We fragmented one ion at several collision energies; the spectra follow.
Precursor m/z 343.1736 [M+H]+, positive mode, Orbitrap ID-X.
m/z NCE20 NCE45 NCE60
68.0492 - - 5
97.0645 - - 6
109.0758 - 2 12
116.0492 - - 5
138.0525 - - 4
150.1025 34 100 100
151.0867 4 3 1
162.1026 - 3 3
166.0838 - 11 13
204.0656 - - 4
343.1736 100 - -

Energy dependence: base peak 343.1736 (C16H22F3N4O+) at low CE -> 150.1025 (C8H12N3+) at high CE.
FRAGMENTS	166.0838 C7H11F3N+, 150.1025 C8H12N3+, 109.0758 C6H9N2+
FORMULA	C16H21F3N4O
SMILES	Cc1nc(NC(=O)C2CCCN(CC(F)(F)F)C2)cc(C2CC2)n1
